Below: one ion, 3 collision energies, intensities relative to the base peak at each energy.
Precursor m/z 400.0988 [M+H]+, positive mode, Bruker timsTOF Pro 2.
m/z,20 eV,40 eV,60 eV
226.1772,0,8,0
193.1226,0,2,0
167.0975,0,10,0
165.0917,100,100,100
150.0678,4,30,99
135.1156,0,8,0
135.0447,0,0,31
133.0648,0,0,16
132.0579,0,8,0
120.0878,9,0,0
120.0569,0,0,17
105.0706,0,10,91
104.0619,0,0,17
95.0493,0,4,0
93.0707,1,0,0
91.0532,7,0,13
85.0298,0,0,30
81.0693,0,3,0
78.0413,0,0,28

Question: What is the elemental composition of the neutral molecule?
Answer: C18H22ClNO5S
Question: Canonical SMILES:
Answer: CCOc1ccc(Cl)cc1S(=O)(=O)NCCc1ccc(OC)c(OC)c1
Question: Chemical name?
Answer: 5-chloro-N-[2-(3,4-dimethoxyphenyl)ethyl]-2-ethoxybenzene-1-sulfonamide
